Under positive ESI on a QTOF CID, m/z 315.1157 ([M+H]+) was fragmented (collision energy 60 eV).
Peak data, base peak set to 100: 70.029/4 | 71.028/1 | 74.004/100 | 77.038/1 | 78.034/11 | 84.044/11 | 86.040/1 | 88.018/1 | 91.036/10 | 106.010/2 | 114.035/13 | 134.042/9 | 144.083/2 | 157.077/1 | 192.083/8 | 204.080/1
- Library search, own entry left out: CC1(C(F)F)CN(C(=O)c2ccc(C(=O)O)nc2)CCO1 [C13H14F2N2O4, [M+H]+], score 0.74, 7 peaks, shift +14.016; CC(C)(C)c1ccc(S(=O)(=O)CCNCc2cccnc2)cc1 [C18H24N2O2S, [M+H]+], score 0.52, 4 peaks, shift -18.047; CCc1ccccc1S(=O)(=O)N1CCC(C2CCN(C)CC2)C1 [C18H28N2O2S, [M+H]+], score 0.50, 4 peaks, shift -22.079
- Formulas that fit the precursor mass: C14H16F2N2O4 (+1.9 ppm), C12H13F3N6O (-6.0 ppm), C13H14N8S (+7.0 ppm); 53 CHNOPSFCl formulas within 10 ppm
- Write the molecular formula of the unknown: C14H16F2N2O4
- MS2 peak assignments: 114.035 C5H5FNO+, 84.044 C4H6NO+, 78.034 C5H4N+
- Any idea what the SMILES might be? FC(F)C1(C)CN(C(=O)c2ccc(C(=O)O)nc2)CC(C)O1
